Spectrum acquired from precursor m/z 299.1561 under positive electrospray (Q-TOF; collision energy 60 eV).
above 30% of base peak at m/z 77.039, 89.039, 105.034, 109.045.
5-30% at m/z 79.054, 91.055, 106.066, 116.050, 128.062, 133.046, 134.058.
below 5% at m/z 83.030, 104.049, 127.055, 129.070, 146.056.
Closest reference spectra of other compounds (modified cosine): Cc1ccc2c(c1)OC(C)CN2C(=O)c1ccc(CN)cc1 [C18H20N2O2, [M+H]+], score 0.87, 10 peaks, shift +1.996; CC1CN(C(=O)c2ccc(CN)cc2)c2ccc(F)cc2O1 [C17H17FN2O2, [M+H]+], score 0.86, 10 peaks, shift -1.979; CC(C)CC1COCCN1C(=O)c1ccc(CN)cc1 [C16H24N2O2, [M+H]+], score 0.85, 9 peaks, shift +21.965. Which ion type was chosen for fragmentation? [M+H]+. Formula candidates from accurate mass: C15H20F2N2O2 (-1.5 ppm), C18H19FN2O (+2.3 ppm), C12H24ClFN2O3 (+9.6 ppm); 26 CHNOPSFCl formulas within 10 ppm. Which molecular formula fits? C18H19FN2O. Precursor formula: C18H20FN2O+. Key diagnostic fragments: 109.045 = fluorobenzyl; 105.034 = benzoyl; 91.055 = benzyl/tropylium; 77.039 = phenyl. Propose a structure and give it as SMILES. CC1c2c(F)cccc2CCN1C(=O)c1ccc(CN)cc1.
